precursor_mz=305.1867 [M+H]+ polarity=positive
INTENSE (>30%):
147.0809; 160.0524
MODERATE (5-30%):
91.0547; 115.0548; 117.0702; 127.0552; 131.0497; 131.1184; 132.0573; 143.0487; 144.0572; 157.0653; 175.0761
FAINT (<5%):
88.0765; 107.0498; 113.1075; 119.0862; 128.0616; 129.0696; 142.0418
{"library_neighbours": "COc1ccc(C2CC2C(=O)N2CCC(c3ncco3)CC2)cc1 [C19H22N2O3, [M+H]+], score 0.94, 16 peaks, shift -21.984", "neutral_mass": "304.1787", "formula": "C17H24N2O3", "smiles": "COc1ccccc1C1CC1C(=O)N1CCN(CCO)CC1", "instrument": "Bruker timsTOF Pro 2", "collision_energy": "40 eV", "ccs": "174.2"}
